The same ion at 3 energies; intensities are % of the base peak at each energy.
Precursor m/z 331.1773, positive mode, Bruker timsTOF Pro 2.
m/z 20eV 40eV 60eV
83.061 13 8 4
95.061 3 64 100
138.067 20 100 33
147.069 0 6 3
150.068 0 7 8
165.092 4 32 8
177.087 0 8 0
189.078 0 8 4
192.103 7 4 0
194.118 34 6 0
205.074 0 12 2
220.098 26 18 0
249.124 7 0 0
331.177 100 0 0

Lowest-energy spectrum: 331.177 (C17H23N4O3+) on top. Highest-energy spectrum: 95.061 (C5H7N2+) on top.
1. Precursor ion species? [M+H]+
2. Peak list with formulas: 220.098 C12H14NO3+; 194.118 C11H16NO2+; 165.092 C10H13O2+; 138.067 C6H8N3O+; 95.061 C5H7N2+; 83.061 C4H7N2+
3. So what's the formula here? C17H22N4O3
4. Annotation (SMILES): COc1cc2c(cc1OC)CN(C(=O)NCc1ccnn1C)CC2
